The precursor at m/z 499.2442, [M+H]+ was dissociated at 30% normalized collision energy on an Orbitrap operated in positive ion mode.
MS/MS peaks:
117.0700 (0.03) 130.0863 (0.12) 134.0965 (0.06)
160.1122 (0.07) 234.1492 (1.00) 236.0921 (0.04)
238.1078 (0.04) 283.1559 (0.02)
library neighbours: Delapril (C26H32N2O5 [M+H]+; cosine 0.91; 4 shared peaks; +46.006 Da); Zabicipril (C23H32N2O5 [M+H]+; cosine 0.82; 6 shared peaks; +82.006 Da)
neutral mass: 498.2366
formula: C27H34N2O7
class: Amino acids, peptides, and analogues
smiles: c1ccccc1CCC(NC(C)C(=O)N1Cc2cc(OC)c(OC)cc2CC1C(=O)O)C(=O)OCC
name: Moexipril
